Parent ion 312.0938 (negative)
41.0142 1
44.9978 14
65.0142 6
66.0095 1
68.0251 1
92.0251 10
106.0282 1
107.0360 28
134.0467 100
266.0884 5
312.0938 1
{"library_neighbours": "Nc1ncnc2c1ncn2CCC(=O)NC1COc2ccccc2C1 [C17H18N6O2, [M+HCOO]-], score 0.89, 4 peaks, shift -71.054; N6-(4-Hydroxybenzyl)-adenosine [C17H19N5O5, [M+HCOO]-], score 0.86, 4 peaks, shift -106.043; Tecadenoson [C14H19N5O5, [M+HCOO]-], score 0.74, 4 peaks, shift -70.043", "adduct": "[M+HCOO]-", "candidate_formulas": "C12H20Cl2FN (-0.3 ppm), C8H15F2N5OS (-3.5 ppm), C10H13N5O4 (-4.3 ppm), C8H12F3N5O2 (+4.8 ppm); 10 CHNOPSFCl formulas within 5 ppm", "formula": "C10H13N5O4", "neutral_losses": "CH2O2 (formic acid from the adduct) to 266.0884", "diagnostic_ions": "134.0467 = deprotonated adenine", "class": "Nucleosides, nucleotides, and analogues > Purine nucleosides", "np_class": "Carbohydrates; Nucleosides; Purine nucleos(t)ides", "groups": "alcohol; imidazole; pyrimidine", "smiles": "Nc1ncnc2c1ncn2C1OC(CO)C(O)C1O", "reported_from": "Crocus sativus, Ophiocordyceps sinensis, Panax ginseng, Isatis tinctoria and 56 more", "instrument": "Orbitrap ID-X, MSn scans merged into one pseudo-MS2", "collision_energy": "merged NCE 15/20/40/60"}
